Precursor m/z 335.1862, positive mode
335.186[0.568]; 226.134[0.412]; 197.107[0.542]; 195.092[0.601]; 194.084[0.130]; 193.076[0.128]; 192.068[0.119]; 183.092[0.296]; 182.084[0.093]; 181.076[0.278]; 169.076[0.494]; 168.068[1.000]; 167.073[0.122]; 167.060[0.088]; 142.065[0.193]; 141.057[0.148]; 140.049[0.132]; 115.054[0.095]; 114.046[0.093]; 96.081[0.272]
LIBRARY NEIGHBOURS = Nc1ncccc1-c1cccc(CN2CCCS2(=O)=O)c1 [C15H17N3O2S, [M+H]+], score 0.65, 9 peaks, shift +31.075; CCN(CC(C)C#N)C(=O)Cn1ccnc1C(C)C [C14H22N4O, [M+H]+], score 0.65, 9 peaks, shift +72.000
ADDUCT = [M+H]+
NEUTRAL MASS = 334.1794
FORMULA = C20H22N4O
SMILES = c1cnc2nc(C3CCN(Cc4cc(C5CC5)on4)CC3)ccc2c1
INSTRUMENT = Orbitrap ID-X, MSn scans merged into one pseudo-MS2
COLLISION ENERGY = stepped or merged NCE 20/30/40/45/60
